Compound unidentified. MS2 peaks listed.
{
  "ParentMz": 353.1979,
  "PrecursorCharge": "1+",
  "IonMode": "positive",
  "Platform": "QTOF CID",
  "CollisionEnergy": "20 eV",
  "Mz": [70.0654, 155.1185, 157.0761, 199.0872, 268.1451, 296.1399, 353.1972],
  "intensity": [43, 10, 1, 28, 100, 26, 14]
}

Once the [M+H]+ adduct is accounted for, M = 353.1979 - 1.0073 = 352.1906 Da.
Candidates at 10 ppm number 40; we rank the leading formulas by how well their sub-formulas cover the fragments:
C20H24N4O2 +2.0 ppm, 100%
C10H22F2N10O2 +3.1 ppm, 100%
C13H21FN10O +6.4 ppm, 100%
Candidate C20H24N4O2 preferred (+2.0 ppm, RDBE 11); candidates such as C10H22F2N10O2 achieve the same coverage only with more heteroatom kinds.
Subformula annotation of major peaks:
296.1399 C17H18N3O2+, loss of C3H7N
268.1451 C16H18N3O+, loss of C4H7NO
199.0872 C12H11N2O+, loss of C8H14N2O
155.1185 C8H15N2O+, loss of C12H10N2O
70.0654 C4H8N+, loss of C16H17N3O2; pyrrolinium (proline/pyrrolidine immonium)
The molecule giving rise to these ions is O=C(NC1CC1)C1CCCN1C(=O)CCc1cnn(-c2ccccc2)c1 (C20H24N4O2).
